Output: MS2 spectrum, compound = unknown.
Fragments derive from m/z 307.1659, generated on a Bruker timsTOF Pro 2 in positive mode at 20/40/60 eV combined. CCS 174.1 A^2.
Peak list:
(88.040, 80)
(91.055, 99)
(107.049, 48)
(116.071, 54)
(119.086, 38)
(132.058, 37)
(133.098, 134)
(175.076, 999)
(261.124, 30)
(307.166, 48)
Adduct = [M+H]+
Formula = C16H22N2O4
Smiles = CCOC(=O)NCCNC(=O)c1cc2c(cc1O)CCCC2
Name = ethyl N-{2-[(3-hydroxy-5,6,7,8-tetrahydronaphthalen-2-yl)formamido]ethyl}carbamate
